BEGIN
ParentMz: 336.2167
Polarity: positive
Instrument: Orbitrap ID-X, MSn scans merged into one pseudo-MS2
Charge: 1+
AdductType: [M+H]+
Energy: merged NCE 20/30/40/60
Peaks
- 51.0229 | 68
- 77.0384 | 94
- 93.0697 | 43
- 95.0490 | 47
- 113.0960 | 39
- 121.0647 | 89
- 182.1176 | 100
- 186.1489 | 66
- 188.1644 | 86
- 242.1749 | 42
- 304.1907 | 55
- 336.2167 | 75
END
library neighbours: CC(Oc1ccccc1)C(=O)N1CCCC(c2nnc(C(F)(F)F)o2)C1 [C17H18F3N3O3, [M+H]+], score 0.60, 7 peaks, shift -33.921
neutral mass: 335.2097
formula: C19H29NO4
diagnostic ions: 77.0384 = phenyl
smiles: COCCN(CC1(C)CCOCC1)C(=O)C(C)Oc1ccccc1
name: N-(2-methoxyethyl)-N-[(4-methyloxan-4-yl)methyl]-2-phenoxypropanamide
